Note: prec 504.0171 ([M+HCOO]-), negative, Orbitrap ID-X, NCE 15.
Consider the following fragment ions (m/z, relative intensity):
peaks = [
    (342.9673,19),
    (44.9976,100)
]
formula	C18H14IN5O2
precursor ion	C19H15IN5O4-
name	2-({2-iodo-6-methoxy-4-[(E)-(4H-1,2,4-triazol-4-ylimino)methyl]phenoxy}methyl)benzonitrile
smiles	c1cccc(C#N)c1COc1c(I)cc(C=Nn2cnnc2)cc1OC
